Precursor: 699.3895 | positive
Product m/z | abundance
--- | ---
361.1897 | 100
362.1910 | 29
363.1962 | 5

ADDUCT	[2M+Na]+
FORMULA	C21H26N2O2
FRAGMENTS	361.1897 C21H26N2NaO2+
INSTRUMENT	Bruker timsTOF Pro 2
COLLISION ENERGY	60 eV
CCS	262.8
